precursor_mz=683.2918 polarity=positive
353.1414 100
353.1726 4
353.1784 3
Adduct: [2M+Na]+
Formula: C17H22N4OS
Fragments: 353.1414 C17H22N4NaOS+
Instrument: Bruker timsTOF Pro 2
Collision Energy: 40 eV
Ccs: 259.9
